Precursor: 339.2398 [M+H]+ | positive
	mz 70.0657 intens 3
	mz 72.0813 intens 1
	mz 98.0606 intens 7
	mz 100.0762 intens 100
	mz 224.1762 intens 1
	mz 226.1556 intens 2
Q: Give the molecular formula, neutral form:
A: C17H30N4O3
Q: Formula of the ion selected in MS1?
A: C17H31N4O3+
Q: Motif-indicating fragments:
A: 100.0762 = methylene-morpholinium
Q: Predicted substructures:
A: amide; tertiary amine; piperidine; piperazine; morpholine
Q: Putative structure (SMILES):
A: C1CCCN(C(=O)CN2CCN(C(=O)CN3CCOCC3)CC2)C1
Q: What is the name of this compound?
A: 2-(morpholin-4-yl)-1-{4-[2-oxo-2-(piperidin-1-yl)ethyl]piperazin-1-yl}ethan-1-one
Q: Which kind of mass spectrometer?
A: Bruker timsTOF Pro 2
Q: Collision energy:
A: 40 eV
Q: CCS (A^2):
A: 180.4
